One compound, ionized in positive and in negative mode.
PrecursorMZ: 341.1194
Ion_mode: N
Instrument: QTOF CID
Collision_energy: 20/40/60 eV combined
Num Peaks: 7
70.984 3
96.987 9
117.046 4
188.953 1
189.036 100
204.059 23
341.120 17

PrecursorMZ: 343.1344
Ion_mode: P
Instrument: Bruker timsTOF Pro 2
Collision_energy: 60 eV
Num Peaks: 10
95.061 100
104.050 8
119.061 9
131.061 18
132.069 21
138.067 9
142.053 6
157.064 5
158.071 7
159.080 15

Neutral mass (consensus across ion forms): 342.1267 from 341.1194 as [M-H]-; 342.1271 from 343.1344 as [M+H]+
- Chemical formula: C16H18N6OS
- Formula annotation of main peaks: from the [M-H]- precursor, 204.059 C10H10N3S-
- Give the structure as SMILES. CSc1cnn(-c2ccccc2)c1NC(=O)NCc1ccnn1C
